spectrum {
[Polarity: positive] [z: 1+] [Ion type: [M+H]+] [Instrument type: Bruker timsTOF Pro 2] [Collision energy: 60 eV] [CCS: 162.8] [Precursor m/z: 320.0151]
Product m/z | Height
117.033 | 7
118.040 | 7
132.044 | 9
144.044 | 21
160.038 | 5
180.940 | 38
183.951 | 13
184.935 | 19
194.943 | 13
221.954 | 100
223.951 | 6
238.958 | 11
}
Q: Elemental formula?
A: C12H10BrN5O
Q: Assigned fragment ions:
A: 180.940 C6H2BrN2+, 118.040 C6H4N3+
Q: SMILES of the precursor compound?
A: CC1(c2nc(-c3cc(Br)cn4ncnc34)no2)CC1
